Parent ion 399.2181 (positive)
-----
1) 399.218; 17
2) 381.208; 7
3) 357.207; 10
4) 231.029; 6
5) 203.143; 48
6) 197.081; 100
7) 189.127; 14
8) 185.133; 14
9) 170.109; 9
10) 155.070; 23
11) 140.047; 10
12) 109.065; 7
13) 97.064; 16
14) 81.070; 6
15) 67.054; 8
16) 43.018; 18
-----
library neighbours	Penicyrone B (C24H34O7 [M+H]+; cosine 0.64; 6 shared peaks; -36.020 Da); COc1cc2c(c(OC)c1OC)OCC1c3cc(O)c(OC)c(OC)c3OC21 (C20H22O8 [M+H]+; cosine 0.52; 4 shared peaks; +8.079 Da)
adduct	[M+H-2H2O]+
candidate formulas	C23H32F2N4S (+0.9 ppm), C18H36ClN6O2P (-1.5 ppm), C13H30F4N10S (+1.8 ppm), C24H34O7 (+3.5 ppm), C16H37Cl2FN6O2 (-4.5 ppm); 54 CHNOPSFCl formulas within 5 ppm
formula	C24H34O7
precursor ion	C24H31O5+
fragments	203.143 C14H19O+, 197.081 C10H13O4+, 155.070 C8H11O3+, 97.064 C6H9O+, 43.018 C2H3O+
class	Lipids and lipid-like molecules > Fatty Acyls > Fatty alcohols
np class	Polyketides; Linear polyketides
groups	alcohol; methoxy; epoxide
smiles	COc1c(C)c(C(C)(O)C(O)C(C)=CC(C)=CC2(C)OC(C)C3(C)OC23)oc(=O)c1C
name	Verrucosidinol
reported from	Penicillium aurantiogriseum
instrument	Orbitrap ID-X, MSn scans merged into one pseudo-MS2
collision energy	stepped or merged NCE 15/20/40/60
